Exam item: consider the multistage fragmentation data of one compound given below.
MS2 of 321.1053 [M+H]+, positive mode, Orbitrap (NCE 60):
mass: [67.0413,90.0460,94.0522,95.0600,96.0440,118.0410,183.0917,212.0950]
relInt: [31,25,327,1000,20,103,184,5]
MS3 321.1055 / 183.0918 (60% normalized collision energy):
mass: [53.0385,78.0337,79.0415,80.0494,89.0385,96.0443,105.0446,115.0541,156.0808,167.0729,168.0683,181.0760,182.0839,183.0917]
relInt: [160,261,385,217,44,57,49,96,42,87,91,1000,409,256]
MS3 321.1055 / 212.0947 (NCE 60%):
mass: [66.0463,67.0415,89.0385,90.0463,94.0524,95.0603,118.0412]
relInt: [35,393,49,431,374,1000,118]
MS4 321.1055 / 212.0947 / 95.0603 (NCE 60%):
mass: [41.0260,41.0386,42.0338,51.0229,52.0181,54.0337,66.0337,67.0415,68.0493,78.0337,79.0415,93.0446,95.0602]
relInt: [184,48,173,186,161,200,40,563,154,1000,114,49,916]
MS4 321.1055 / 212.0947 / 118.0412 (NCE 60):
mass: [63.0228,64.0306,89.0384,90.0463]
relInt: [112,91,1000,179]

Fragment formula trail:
C19H17N2OS+, minus C7H6OS gives C12H11N2+
C19H17N2OS+, minus C6H5S gives C13H12N2O+, minus C8H5O gives C5H7N2+
C19H17N2OS+, minus C6H5S gives C13H12N2O+, minus C5H6N2 gives C8H6O+
formula	C19H16N2OS
smiles	O=C(Nc1ccncc1)C(Sc1ccccc1)c1ccccc1
name	2-phenyl-2-(phenylsulfanyl)-N-(pyridin-4-yl)acetamide
